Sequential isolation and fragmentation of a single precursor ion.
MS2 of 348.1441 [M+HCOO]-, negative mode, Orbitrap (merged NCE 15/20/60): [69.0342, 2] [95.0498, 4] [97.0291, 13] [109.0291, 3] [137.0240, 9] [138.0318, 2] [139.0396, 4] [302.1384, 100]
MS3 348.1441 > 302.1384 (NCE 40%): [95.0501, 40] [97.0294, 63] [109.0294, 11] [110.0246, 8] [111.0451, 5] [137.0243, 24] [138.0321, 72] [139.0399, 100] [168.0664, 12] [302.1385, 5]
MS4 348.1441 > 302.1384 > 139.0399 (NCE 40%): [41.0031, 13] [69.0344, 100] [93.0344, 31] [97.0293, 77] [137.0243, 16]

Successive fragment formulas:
C18H22NO6- -(CH2O2)-> C17H20NO4- -(C10H13NO)-> C7H7O3-
- What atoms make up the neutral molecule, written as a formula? C17H21NO4
- Identify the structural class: Benzenoids > Benzene and substituted derivatives > Phenethylamines
- Proper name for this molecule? fenoterol
- SMILES: CC(Cc1ccc(O)cc1)NCC(O)c1cc(O)cc(O)c1
